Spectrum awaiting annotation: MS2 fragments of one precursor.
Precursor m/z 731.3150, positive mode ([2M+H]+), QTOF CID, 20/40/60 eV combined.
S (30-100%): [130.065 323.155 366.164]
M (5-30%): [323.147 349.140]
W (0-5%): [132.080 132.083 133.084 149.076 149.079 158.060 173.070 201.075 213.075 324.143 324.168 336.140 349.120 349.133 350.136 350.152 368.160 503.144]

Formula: C21H20FN3O2
Structural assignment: NC(=O)c1cn(CC(=O)N2CCC(c3cccc(F)c3)C2)c2ccccc12
